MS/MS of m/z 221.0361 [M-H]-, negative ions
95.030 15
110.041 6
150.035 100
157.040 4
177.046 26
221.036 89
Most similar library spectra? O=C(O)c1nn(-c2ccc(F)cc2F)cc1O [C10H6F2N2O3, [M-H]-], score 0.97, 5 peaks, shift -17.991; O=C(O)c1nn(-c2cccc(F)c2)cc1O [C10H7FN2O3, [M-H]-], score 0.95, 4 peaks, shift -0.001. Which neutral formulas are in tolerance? C5H8ClFN6O (+0.7 ppm), C10H7FN2O3 (-3.1 ppm), C10H10ClF3 (+4.8 ppm); 9 CHNOPSFCl formulas within 5 ppm. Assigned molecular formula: C10H7FN2O3. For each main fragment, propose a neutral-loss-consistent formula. 177.046 C9H6FN2O-, 157.040 C9H5N2O-, 95.030 C6H4F-. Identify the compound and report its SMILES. O=C(O)c1nn(-c2ccccc2F)cc1O. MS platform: Orbitrap ID-X. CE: 20% (normalized).
